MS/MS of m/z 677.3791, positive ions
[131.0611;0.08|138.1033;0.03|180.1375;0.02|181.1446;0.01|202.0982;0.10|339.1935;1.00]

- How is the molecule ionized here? [2M+H]+
- Determine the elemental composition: C18H22N6O
- Assigned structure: CC(C)c1nnc2n1CCN(C(=O)Cn1ncc3ccccc31)C2C
- MS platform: Bruker timsTOF Pro 2
- Collision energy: 20/40/60 eV combined
- Collision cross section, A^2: 253.1
